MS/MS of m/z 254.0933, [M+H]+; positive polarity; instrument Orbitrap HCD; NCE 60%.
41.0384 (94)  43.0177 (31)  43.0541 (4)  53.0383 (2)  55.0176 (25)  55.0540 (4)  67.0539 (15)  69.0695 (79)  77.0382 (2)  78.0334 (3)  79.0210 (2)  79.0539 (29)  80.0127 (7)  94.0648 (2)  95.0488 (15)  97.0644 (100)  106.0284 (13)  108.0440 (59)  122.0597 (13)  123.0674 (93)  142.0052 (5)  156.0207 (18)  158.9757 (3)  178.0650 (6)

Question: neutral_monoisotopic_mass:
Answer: 253.0870
Question: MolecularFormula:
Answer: C13H16ClNO2
Question: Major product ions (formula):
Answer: 123.0674 C7H9NO+, 97.0644 C6H9O+, 41.0384 C3H5+
Question: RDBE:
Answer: 6
Question: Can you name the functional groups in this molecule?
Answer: amide; methoxy; benzene ring; aryl chloride
Question: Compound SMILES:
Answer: COc1ccc(NC(=O)C2CC2(C)C)cc1Cl
